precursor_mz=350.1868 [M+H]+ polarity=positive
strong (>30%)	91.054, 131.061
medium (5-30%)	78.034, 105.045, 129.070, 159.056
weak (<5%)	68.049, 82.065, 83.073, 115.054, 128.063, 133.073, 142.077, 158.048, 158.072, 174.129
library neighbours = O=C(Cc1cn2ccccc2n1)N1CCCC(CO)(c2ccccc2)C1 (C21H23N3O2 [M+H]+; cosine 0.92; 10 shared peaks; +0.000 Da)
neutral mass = 349.1790
candidate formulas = C16H26F3N3S (-1.2 ppm), C15H29Cl2N5 (-1.4 ppm), C21H23N3O2 (+1.4 ppm), C19H28NO3P (-3.3 ppm), C16H29FNO4P (-6.6 ppm); 39 CHNOPSFCl formulas within 10 ppm
formula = C21H23N3O2
fragments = 159.056 C9H7N2O+; 131.061 C8H7N2+; 129.070 C10H9+; 91.054 C7H7+; 78.034 C5H4N+
diagnostic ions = 91.054 = benzyl/tropylium
groups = amide; alcohol; benzene ring; pyridine; pyrrolidine; imidazole
smiles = c1cccn2cc(CC(=O)N3CCCC3(CO)Cc3ccccc3)nc12
instrument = Bruker timsTOF Pro 2
collision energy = 60 eV
ccs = 184.8
